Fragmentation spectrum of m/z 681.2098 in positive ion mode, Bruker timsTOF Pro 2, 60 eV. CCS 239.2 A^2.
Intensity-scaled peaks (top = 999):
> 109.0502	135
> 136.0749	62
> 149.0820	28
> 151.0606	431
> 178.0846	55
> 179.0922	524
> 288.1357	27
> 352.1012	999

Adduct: [2M+Na]+
Formula: C15H20FNO4S
Precursor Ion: C30H40F2N2NaO8S2+
Rdbe: 6
Smiles: CC(C(=O)NCC1CCCO1)S(=O)(=O)Cc1ccccc1F
